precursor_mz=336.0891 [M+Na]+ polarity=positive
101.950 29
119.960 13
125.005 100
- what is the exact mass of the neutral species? 313.0997
- Formulas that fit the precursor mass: C9H14F3N5O4 (+0.3 ppm), C15H15N5OS (+0.5 ppm), C10H18F2N3O4P (-1.3 ppm), C11H18ClF2N3O3 (-1.9 ppm), C14H19NO5S (+4.7 ppm); 22 CHNOPSFCl formulas within 5 ppm
- Elemental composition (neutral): C15H15N5OS
- Assign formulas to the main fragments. 125.005 C6H5OS+
- Deduced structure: O=C(Cc1ccsc1)NCCn1ccc(-c2cnccn2)n1
- Which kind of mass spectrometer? Orbitrap ID-X
- Which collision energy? NCE 60
